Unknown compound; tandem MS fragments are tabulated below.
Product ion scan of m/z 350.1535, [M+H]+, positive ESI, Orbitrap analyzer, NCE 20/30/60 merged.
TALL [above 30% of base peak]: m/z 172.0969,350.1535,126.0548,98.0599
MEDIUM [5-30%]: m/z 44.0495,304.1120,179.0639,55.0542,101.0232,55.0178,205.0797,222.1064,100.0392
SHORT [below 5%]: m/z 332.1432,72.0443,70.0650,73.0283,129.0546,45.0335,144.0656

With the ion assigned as [M+H]+, the free molecule has mass 350.1535 - 1.0073 = 349.1462.
5 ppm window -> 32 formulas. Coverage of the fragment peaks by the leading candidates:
C17H23N3O3S +0.6 ppm, 100%
C16H25ClFNO4 +1.7 ppm, 100%
C15H25FNO5P +2.3 ppm, 92%
C14H24FN3O4S -2.7 ppm, 98%
C14H21F2N3O5 +3.7 ppm, 93%
Tied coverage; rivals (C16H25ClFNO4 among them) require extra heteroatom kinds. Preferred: C17H23N3O3S, +0.6 ppm, RDBE 8.
Fragment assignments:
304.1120 C15H18N3O2S+, loss of ethanol (C2H6O)
179.0639 C9H11N2S+, loss of C8H13NO3
172.0969 C8H14NO3+, loss of C9H10N2S
126.0548 C6H8NO2+, loss of C11H16N2OS
101.0232 C4H5O3+, loss of C13H19N3S
98.0599 C5H8NO+, loss of C12H16N2O2S
55.0542 C4H7+, loss of C13H17N3O3S
55.0178 C3H3O+, loss of C14H21N3O2S
44.0495 C2H6N+, loss of C15H18N2O3S
For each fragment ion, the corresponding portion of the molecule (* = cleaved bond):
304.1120 *C(=O)CCC(=O)NCCn1nc(C)c(-c2ccsc2)c1C
179.0639 *n1nc(C)c(-c2ccsc2)c1C
172.0969 *CCNC(=O)CCC(=O)OCC
126.0548 *CCNC(=O)CCC(*)=O
Final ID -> CCOC(=O)CCC(=O)NCCn1nc(C)c(-c2ccsc2)c1C | C17H23N3O3S
